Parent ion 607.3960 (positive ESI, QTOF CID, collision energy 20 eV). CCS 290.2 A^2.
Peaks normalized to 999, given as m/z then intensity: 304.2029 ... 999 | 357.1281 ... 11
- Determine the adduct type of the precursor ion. [2M+H]+
- Neutral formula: C17H25N3O2
- The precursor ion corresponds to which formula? C34H51N6O4+
